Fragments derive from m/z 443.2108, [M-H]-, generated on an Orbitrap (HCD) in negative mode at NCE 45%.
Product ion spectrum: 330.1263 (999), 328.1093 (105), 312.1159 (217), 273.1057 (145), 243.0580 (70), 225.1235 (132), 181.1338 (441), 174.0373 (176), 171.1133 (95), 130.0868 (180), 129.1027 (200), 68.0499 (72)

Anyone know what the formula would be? C23H32N4O3S. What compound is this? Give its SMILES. Cc1ncsc1-c1ccc(C(C)NC(=O)C2CC(O)CN2C(=O)C(N)C(C)(C)C)cc1. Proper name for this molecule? E3 ligase Ligand 1A.
